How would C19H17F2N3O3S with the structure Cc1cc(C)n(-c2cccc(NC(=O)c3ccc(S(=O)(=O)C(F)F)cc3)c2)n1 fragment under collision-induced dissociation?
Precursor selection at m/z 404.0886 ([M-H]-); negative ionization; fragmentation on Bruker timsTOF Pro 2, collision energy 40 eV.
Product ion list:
<moz>404.090 289.122 288.115 212.083 190.998 139.994 114.967</moz>
<y>7 100 24 3 22 22 17</y>
Collision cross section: 200.4
